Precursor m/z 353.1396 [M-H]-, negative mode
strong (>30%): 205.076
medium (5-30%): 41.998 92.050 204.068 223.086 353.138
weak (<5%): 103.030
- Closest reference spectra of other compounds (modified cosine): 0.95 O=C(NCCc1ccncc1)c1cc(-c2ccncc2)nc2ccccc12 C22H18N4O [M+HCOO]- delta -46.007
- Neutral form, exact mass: 354.1481
- Formulas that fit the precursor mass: C22H26S2 (-2.0 ppm), C22H18N4O (-3.3 ppm), C22H23FOS (+4.3 ppm); 33 CHNOPSFCl formulas within 5 ppm
- Candidate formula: C22H18N4O
- Which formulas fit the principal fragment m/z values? 205.076 C14H9N2-; 204.068 C14H8N2-; 92.050 C6H6N-; 41.998 CNO-
- Which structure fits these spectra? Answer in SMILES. c1cccc2c(C(=O)NCCc3ccncc3)cc(-c3ccccn3)nc12
- Instrument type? Orbitrap ID-X, MSn scans merged into one pseudo-MS2
- Collision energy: merged NCE 20/30/40/60
